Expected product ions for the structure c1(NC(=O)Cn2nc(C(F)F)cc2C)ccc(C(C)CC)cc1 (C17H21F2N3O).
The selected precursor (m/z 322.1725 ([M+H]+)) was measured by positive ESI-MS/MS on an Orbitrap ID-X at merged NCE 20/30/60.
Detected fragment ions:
> 30 %: 145.0568	322.1722. 5–30 %: 97.0444	162.1274	174.1024	266.1098	304.1620. ≤ 5 %: 95.0600.
